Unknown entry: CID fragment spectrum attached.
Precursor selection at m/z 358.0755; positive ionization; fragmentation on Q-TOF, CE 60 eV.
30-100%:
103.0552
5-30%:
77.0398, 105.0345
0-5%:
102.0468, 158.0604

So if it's [M+H]+, the molecule itself is 358.0755 - 1.0073 = 357.0682 Da.
Of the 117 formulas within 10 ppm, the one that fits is C18H15NO5S (+3.2 ppm, RDBE 12).
Fragment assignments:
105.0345 C7H5O+, loss of C11H11NO4S; benzoyl
77.0398 C6H5+, loss of C12H11NO5S; phenyl
Observed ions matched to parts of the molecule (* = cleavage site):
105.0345 *C(=O)c1cccc(*)c1
77.0398 *c1ccccc1
Correct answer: CS(=O)(=O)c1cccc(C(=O)OCc2ncc(-c3ccccc3)o2)c1 with formula C18H15NO5S
